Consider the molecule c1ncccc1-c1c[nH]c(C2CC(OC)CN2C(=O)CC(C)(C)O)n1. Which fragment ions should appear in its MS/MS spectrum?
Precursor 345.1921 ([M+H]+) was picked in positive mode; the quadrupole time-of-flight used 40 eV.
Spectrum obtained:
over 30%: 196.087 [C12H10N3+]
5 to 30%: 146.072 [C8H8N3+] / 172.088 [C10H10N3+] / 184.088 [C11H10N3+] / 213.114 [C12H13N4+] / 245.141 [C13H17N4O+]
up to 5%: 100.076 [C5H10NO+] / 239.094 [C13H11N4O+]
Ion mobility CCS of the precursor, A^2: 182.2
